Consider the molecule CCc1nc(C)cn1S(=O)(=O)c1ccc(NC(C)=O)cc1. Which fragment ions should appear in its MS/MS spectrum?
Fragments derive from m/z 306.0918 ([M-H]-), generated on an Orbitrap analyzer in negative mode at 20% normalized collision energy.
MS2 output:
79.9567 | 93; 122.0242 | 21; 133.0529 | 96; 149.0474 | 406; 197.0144 | 676
306.0909 | 999
